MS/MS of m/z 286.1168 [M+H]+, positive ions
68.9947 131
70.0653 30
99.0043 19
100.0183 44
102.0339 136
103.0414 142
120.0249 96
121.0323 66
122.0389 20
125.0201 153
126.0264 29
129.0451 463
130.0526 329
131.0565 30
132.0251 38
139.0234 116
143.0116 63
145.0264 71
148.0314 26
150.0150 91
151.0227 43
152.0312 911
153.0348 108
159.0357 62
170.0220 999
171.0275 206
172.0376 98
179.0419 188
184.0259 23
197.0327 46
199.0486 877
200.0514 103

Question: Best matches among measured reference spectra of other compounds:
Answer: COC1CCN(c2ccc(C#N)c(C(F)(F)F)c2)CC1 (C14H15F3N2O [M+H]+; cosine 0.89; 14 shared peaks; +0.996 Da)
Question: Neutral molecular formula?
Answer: C13H14F3N3O
Question: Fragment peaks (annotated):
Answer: 199.0486 C9H6F3N2+, 170.0220 C8H3F3N+, 152.0312 C8H4F2N+
Question: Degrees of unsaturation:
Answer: 7
Question: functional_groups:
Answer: amide, aniline nitrogen, nitrile, benzene ring, trifluoromethyl
Question: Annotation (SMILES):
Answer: C(F)(F)(F)c1cc(NCC(C)(C)C(N)=O)ccc1C#N
Question: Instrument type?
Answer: Bruker timsTOF Pro 2
Question: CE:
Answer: 60 eV
Question: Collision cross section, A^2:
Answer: 167.8
